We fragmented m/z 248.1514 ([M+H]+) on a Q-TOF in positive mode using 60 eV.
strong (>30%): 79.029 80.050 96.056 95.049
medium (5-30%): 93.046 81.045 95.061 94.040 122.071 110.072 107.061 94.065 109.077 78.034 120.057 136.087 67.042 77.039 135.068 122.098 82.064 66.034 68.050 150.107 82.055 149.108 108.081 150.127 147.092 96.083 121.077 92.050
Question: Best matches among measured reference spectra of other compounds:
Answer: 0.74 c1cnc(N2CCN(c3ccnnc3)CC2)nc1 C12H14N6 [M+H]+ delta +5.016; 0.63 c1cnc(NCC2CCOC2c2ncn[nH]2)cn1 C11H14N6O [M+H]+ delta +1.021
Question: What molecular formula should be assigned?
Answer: C12H17N5O
Question: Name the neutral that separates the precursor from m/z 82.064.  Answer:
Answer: C7H10N4O
Question: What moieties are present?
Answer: long alkyl chain
Question: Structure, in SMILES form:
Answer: O=c1[nH]nc2ccc(N3CCCCCCC3)nn12
